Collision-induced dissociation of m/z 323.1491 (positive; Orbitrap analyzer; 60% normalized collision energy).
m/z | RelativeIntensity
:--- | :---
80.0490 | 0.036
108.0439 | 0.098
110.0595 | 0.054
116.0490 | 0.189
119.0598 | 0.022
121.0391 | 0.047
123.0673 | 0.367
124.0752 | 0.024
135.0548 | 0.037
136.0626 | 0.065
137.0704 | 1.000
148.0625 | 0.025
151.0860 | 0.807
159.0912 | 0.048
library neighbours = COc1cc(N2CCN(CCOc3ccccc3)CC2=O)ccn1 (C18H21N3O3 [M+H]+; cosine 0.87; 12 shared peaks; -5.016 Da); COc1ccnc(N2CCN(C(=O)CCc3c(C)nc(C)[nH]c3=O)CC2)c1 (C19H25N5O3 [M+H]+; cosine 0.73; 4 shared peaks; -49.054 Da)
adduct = [M+H]+
candidate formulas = C18H26OS2 (-2.1 ppm), C14H23FO7 (-3.0 ppm), C18H18N4O2 (-3.6 ppm); 21 CHNOPSFCl formulas within 5 ppm
formula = C18H18N4O2
smiles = COc1cc(N2CCN(Cc3cccc(C#N)c3)CC2=O)ccn1
